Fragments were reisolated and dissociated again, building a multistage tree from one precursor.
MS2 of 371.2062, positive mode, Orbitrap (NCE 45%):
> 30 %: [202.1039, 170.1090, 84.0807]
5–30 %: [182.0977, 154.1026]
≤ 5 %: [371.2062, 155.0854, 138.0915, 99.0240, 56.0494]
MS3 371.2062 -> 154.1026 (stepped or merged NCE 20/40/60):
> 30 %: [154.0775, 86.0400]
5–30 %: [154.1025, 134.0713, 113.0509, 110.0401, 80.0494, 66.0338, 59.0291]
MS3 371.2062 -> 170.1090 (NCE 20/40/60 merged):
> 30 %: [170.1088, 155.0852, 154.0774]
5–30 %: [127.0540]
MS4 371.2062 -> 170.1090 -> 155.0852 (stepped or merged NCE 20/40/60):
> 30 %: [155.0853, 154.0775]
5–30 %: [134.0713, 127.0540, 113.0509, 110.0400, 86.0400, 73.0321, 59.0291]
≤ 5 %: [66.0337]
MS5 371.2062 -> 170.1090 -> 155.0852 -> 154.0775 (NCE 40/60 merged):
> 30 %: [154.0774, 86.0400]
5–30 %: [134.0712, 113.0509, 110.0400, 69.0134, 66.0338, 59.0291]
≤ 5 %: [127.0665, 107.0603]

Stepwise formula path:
C18H26F3N4O+ -(C9H13F2N3O)-> C9H13FN+
C18H26F3N4O+ -(C10H13F2NO)-> C8H13FN3+ -(CH3)-> C7H10FN3+ -(H)-> C7H9FN3+
Question: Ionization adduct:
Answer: [M+H]+
Question: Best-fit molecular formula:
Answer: C18H25F3N4O
Question: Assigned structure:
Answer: CC(C)c1ncnc(N(C)C2CCCN(C(=O)C3CC(F)(F)C3)C2)c1F
